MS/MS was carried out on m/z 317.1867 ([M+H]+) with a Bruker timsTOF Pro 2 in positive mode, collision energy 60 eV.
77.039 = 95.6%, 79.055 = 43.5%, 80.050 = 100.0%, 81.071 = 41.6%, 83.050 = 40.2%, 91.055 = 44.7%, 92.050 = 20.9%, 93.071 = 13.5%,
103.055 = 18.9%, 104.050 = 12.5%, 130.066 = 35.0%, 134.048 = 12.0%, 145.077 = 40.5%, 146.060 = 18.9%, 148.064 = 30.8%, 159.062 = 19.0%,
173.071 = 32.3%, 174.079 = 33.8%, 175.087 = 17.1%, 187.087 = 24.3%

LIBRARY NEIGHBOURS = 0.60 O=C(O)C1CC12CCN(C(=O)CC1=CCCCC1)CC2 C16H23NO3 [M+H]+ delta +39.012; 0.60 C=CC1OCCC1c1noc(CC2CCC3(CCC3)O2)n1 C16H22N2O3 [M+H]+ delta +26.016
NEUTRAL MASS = 316.1787
FORMULA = C18H24N2O3
FRAGMENTS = 145.077 C9H9N2+, 130.066 C9H8N+, 91.055 C7H7+, 83.050 C5H7O+, 81.071 C6H9+, 80.050 C5H6N+, 79.055 C6H7+, 77.039 C6H5+
DIAGNOSTIC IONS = 77.039 = phenyl
SMILES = COCC(Nc1ccc2nc(C3CC3)oc2c1)C1CCOCC1
